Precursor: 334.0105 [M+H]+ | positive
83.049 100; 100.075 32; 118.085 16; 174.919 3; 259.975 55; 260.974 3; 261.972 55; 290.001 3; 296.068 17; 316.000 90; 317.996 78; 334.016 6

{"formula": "C12H16BrNO3S", "name": "3-[3-(4-bromothiophen-2-yl)propanamido]-2-methylbutanoic acid", "smiles": "s1cc(Br)cc1CCC(=O)NC(C)C(C)C(=O)O", "instrument": "Bruker timsTOF Pro 2", "collision_energy": "20 eV", "ccs": "161.7"}
